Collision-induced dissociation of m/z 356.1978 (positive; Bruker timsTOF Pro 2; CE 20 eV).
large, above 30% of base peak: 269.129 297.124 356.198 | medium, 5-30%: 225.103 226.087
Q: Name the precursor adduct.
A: [M+H]+
Q: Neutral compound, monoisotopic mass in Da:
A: 355.1896
Q: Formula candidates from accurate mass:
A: C20H25N3O3 (+2.6 ppm), C15H31F2N3S2 (-6.3 ppm), C17H27ClFN5 (-9.5 ppm); 42 CHNOPSFCl formulas within 10 ppm
Q: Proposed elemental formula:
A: C20H25N3O3
Q: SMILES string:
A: c1ccc(OCc2cccnc2)cc1CC(=O)NC(C)C(=O)N(C)CC
